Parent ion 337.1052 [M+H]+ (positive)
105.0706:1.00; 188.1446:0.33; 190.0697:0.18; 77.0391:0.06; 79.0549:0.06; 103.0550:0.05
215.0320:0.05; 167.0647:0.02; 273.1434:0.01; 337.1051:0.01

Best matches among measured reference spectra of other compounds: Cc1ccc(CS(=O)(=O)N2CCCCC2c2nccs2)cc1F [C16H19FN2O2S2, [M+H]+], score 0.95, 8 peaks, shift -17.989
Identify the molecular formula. C16H20N2O2S2
Assigned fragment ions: 215.0320 C8H11N2OS2+; 190.0697 C11H12NS+; 105.0706 C8H9+; 103.0550 C8H7+; 79.0549 C6H7+; 77.0391 C6H5+
Diagnostic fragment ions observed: 77.0391 = phenyl
Detected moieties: sulfonamide, benzene ring, piperidine, thiazole
Give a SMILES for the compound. Cc1ccccc1CS(=O)(=O)N1CCCCC1c1nccs1
Which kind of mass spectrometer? Bruker timsTOF Pro 2
Which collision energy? 20/40/60 eV combined
Collision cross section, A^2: 170.3
